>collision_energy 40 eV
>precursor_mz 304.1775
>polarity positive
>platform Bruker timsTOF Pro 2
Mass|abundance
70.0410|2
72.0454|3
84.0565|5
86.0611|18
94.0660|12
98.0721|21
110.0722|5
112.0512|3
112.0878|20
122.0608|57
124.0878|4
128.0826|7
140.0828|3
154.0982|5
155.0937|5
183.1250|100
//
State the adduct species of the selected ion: [M+H]+. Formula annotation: C15H21N5O2. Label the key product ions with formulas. 183.1250 C8H15N4O+, 122.0608 C7H8NO+, 112.0878 C5H10N3+, 98.0721 C4H8N3+, 86.0611 C4H8NO+. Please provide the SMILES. CCn1cnnc1C1CN(Cc2nc(C)ccc2O)CCO1. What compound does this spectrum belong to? 2-{[2-(4-ethyl-4H-1,2,4-triazol-3-yl)morpholin-4-yl]methyl}-6-methylpyridin-3-ol.
